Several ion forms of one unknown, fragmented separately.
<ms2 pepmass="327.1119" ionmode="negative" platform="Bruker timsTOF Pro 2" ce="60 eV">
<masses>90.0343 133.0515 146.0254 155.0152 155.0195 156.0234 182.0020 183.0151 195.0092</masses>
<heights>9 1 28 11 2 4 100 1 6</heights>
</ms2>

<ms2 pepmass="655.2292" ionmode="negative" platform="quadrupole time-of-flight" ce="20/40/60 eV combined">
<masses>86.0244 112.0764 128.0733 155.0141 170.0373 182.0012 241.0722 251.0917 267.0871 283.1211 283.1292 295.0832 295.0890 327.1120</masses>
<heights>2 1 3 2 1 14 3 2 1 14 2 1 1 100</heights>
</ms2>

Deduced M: 328.1192 from 327.1119 as [M-H]-, 328.1182 from 655.2292 as [2M-H]-.
Which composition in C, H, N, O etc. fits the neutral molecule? C15H21ClN2O4
Major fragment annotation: from the [2M-H]- precursor, 327.1120 C15H20ClN2O4-; 283.1211 C14H20ClN2O2-; 182.0012 C8H5ClNO2-; 128.0733 C6H10NO2-
Putative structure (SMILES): COc1cc(Cl)c(C)cc1NC(=O)CN(CC(=O)O)C(C)C
